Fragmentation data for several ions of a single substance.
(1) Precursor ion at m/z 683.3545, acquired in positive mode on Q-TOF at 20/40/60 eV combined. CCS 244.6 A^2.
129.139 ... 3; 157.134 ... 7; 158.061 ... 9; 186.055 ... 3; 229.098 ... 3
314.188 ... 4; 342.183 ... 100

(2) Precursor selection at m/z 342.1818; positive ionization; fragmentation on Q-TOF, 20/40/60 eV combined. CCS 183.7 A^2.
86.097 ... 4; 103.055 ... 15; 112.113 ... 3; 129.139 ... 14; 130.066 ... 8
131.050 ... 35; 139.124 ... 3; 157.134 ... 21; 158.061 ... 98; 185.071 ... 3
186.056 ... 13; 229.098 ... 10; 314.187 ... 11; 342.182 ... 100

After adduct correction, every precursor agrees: 341.1736 from 683.3545 as [2M+H]+; 341.1745 from 342.1818 as [M+H]+.
1. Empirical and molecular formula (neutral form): C19H23N3O3
2. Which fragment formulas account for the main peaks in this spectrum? from the [M+H]+ precursor, 314.187 C18H24N3O2+, 186.056 C11H8NO2+, 158.061 C10H8NO+, 157.134 C8H17N2O+, 129.139 C7H17N2+
3. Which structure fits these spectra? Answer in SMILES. C(C(=O)N1CCNC(=O)C1CC(C)C)c1cc2ccccc2c(=O)[nH]1
4. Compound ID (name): 3-{2-[2-(2-methylpropyl)-3-oxopiperazin-1-yl]-2-oxoethyl}-1,2-dihydroisoquinolin-1-one
